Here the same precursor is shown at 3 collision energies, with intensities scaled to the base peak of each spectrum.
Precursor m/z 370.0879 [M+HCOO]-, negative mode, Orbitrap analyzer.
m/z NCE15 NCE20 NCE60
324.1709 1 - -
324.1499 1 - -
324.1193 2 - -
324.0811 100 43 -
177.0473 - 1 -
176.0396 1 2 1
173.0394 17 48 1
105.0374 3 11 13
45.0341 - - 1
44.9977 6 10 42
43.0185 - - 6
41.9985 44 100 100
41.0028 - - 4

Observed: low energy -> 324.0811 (C14H15FN3O3S-) base peak; high energy -> 41.9985 (CNO-) base peak.
Assign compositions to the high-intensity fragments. 324.0811 C14H15FN3O3S-; 105.0374 C4H9OS-; 41.9985 CNO-
Which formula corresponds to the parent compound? C14H16FN3O3S
Which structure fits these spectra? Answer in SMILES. CCOCCSc1nnc(CNC(=O)c2ccc(F)cc2)o1
